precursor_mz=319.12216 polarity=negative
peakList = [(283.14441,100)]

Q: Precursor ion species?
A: [M+Cl]-
Q: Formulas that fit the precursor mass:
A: C17H20N2O2 (+1.0 ppm), C10H20N8S (-1.4 ppm), C11H26Cl2N4 (-2.4 ppm), C14H21FN2O3 (-3.0 ppm); 12 CHNOPSFCl formulas within 5 ppm
Q: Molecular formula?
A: C17H20N2O2
Q: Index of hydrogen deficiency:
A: 9
Q: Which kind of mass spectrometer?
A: Orbitrap ID-X
Q: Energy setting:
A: 15% (normalized)
